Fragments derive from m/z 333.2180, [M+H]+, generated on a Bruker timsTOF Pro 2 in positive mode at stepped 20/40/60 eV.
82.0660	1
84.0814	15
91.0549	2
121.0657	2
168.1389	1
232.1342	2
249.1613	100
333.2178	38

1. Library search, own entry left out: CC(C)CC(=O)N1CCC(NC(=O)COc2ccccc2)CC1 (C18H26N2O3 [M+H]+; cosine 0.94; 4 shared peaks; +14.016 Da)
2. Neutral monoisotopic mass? 332.2100
3. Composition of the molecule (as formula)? C19H28N2O3
4. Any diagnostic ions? 84.0814 = tetrahydropyridinium (piperidine type)
5. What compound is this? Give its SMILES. Cc1ccc(OCC(=O)NC2CCN(C(=O)CC(C)C)CC2)cc1
